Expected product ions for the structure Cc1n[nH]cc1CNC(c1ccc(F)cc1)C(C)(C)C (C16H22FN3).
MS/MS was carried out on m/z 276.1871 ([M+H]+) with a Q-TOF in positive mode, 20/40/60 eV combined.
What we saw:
95.061	100
109.046	52
165.108	40
123.061	23
103.055	9
83.030	3
276.187	2
77.040	2
CCS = 167.8
